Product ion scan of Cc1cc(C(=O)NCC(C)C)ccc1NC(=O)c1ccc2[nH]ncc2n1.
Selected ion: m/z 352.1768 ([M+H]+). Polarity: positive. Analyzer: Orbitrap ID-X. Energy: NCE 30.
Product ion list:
121.0646 23 C8H9O+
133.0758 57 C8H9N2+
134.0600 14 C8H8NO+
136.0504 29
164.0454 100
189.1388 17 C12H17N2+
235.0983 9 C14H11N4+
253.1082 10 C14H13N4O+
279.0885 28 C15H11N4O2+
352.1769 9 C19H22N5O2+
